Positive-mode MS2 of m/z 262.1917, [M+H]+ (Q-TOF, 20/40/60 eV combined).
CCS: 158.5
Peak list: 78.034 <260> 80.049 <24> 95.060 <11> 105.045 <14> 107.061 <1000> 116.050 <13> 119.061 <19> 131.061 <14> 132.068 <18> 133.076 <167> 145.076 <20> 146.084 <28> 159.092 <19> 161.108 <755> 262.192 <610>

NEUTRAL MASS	261.1841
PRECURSOR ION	C15H24N3O+
FRAGMENTS	161.108 C10H13N2+, 107.061 C6H7N2+, 78.034 C5H4N+
FORMULA	C15H23N3O
RDBE	6
GROUPS	alcohol, secondary amine, aniline nitrogen, pyridine, piperidine
SMILES	C1(NC2CCN(c3ccccn3)CC2)CCC(O)C1
